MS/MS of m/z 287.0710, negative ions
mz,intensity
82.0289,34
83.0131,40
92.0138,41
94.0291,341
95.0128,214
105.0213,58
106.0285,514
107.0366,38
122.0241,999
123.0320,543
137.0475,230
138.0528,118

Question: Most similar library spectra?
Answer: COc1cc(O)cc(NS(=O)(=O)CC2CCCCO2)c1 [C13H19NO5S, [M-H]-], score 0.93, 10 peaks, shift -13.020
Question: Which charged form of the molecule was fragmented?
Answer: [M-H]-
Question: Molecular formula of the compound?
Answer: C11H16N2O5S
Question: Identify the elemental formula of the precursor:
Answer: C11H15N2O5S-
Question: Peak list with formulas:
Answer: 122.0241 C6H4NO2-; 106.0285 C6H4NO-; 94.0291 C5H4NO-
Question: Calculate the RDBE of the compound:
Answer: 5
Question: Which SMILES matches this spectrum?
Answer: C1COCCN1S(=O)(=O)Nc1cc(O)cc(OC)c1
Question: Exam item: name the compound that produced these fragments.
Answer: N-(3-hydroxy-5-methoxyphenyl)morpholine-4-sulfonamide
Question: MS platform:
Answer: Bruker timsTOF Pro 2
Question: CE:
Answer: 60 eV
Question: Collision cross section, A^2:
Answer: 173.8
